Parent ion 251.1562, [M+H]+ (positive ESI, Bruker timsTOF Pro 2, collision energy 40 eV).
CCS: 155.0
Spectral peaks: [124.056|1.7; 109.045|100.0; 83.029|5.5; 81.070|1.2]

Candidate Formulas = C16H23Cl (+0.4 ppm), C14H19FN2O (+3.1 ppm), C12H24FO2P (-3.5 ppm), C13H24ClFO (-4.2 ppm), C7H16F2N8 (+9.3 ppm); 8 CHNOPSFCl formulas within 10 ppm
Formula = C14H19FN2O
Smiles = NC(=O)C1CCCCC1NCc1ccccc1F
